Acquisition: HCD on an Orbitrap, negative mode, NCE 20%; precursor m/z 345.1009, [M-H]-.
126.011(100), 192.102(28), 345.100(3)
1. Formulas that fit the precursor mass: C17H19N2O4P (-0.2 ppm), C18H19ClN2O3 (-0.7 ppm), C13H16F2N4O5 (-2.0 ppm), C16H23FO3S2 (+2.6 ppm), C18H22Cl2F2 (+4.4 ppm); 40 CHNOPSFCl formulas within 5 ppm
2. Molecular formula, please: C18H19ClN2O3
3. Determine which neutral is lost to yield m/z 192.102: C7H4ClNO
4. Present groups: urea; benzene ring; aryl chloride
5. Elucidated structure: O=C(Nc1ccc(Cl)cc1)Nc1cccc(OCC2CCCO2)c1
